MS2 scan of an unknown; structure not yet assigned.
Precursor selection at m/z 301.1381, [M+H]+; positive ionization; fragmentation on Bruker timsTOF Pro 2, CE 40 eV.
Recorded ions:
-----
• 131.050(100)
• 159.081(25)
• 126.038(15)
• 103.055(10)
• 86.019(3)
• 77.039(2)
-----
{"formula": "C17H20N2OS", "smiles": "Cc1nc(CNC(=O)c2ccc(C3CCC3)cc2)sc1C"}
